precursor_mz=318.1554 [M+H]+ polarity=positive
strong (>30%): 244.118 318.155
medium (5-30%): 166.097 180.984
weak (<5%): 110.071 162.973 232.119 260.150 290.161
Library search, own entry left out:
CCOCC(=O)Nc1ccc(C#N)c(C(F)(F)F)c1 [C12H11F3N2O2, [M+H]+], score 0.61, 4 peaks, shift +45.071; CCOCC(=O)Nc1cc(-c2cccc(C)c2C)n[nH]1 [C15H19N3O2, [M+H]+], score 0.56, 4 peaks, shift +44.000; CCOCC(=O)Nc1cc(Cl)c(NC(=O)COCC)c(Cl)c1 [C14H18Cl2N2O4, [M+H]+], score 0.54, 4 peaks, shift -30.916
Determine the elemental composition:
C15H19N5O3
Parent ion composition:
C15H20N5O3+
What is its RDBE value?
9
functional_groups:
amide; pyrazole; pyrimidine
Proposed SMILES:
CCOCC(=O)Nc1cc(C)nn1-c1nc(=O)c2c([nH]1)CCC2
Instrument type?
Orbitrap ID-X
CE:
20% (normalized)
